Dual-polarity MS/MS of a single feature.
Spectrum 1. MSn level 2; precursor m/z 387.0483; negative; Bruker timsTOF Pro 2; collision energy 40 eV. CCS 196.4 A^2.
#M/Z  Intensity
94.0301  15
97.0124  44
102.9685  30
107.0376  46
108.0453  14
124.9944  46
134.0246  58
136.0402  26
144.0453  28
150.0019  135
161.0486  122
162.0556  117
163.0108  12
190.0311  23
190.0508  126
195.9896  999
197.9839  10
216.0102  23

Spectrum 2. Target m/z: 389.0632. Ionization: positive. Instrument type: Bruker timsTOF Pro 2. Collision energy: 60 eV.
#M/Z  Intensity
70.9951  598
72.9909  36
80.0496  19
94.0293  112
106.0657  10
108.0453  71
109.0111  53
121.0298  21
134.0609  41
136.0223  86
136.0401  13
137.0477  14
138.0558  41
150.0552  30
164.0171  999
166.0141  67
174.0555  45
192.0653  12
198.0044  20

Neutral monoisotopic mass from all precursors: 388.0556 from 387.0483 as [M-H]-; 388.0559 from 389.0632 as [M+H]+.
FORMULA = C18H16N2O4S2
FRAGMENTS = from the [M-H]- precursor, 195.9896 C8H6NOS2-; 190.0508 C10H8NO3-; 162.0556 C9H8NO2-; 150.0019 C7H4NOS-; 134.0246 C7H4NO2-
SMILES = O=C(CCSCc1csc(-c2ccco2)n1)Nc1ccc2c(c1)OCO2
NAME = N-(1,3-dioxaindan-5-yl)-3-({[2-(furan-2-yl)-1,3-thiazol-4-yl]methyl}sulfanyl)propanamide
